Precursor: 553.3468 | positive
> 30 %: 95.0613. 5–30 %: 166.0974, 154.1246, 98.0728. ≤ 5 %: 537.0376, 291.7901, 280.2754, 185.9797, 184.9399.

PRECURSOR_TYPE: [2M+H]+
Which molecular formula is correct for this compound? C13H20N6O
Q: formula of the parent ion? C26H41N12O2+
Major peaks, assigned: 166.0974 C8H12N3O+, 98.0728 C4H8N3+, 95.0613 C5H7N2+
Proposed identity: 3-[5-methyl-1-(propan-2-yl)-1H-pyrazol-3-yl]-1-[2-(1H-pyrazol-4-yl)ethyl]urea
SMILES: Cc1cc(NC(=O)NCCc2cn[nH]c2)nn1C(C)C
Instrument: Bruker timsTOF Pro 2
Collision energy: 60 eV
Collision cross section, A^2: 285.6
